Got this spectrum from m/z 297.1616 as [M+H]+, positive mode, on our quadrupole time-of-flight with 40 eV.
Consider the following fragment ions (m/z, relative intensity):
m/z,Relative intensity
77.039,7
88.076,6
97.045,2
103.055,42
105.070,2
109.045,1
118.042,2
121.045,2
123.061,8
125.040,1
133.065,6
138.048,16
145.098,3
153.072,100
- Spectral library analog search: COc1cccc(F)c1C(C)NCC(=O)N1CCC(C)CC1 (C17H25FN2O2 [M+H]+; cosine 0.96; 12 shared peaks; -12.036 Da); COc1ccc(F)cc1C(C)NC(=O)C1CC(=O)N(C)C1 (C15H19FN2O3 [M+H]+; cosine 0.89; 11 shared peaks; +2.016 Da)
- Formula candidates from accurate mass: C15H21FN2O3 (+2.4 ppm), C10H22ClFN6O (+5.3 ppm), C13H18F2N6 (-6.0 ppm), C8H18F2N8O2 (+7.6 ppm); 25 CHNOPSFCl formulas within 10 ppm
- State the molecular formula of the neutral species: C15H21FN2O3
- Marker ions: 77.039 = phenyl
- Sum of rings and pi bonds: 6
- Canonical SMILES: COc1cccc(F)c1C(C)NCC(=O)N1CCOCC1
